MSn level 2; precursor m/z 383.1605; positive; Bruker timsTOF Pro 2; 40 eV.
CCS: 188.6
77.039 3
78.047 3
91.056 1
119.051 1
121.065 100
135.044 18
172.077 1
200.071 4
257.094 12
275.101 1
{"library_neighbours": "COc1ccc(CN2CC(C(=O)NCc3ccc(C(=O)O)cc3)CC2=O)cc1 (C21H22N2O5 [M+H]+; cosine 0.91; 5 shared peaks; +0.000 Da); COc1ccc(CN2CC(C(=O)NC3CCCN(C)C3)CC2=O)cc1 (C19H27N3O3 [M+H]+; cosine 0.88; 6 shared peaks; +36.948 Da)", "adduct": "[M+H]+", "formula": "C21H22N2O5", "precursor_ion": "C21H23N2O5+", "fragments": "257.094 C14H13N2O3+, 200.071 C12H10NO2+, 135.044 C8H7O2+, 121.065 C8H9O+, 77.039 C6H5+", "diagnostic_ions": "121.065 = methoxybenzyl, 77.039 = phenyl", "rdbe": "12", "smiles": "COc1ccc(CN2CC(C(=O)NCc3cccc(C(=O)O)c3)CC2=O)cc1"}
